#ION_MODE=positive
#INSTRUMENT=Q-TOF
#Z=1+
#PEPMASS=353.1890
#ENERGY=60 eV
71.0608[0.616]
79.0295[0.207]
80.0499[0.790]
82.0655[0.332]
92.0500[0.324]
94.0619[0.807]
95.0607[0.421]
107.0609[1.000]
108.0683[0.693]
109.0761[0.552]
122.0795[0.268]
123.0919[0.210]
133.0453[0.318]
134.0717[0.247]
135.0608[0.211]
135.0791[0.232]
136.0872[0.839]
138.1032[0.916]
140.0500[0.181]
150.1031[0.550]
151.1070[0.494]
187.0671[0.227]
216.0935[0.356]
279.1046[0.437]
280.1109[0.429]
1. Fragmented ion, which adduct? [M+H]+
2. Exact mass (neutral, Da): 352.1812
3. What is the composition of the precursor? C19H22FN6+
4. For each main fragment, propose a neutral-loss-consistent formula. 150.1031 C8H12N3+, 138.1032 C7H12N3+, 136.0872 C7H10N3+, 109.0761 C6H9N2+, 107.0609 C6H7N2+
5. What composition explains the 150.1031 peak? C8H12N3+
6. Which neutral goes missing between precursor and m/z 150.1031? C11H10FN3
7. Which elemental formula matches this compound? C19H21FN6
8. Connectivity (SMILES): Cc1cc(CNc2ncc(C)c(-c3ccccc3F)n2)nc(N(C)C)n1
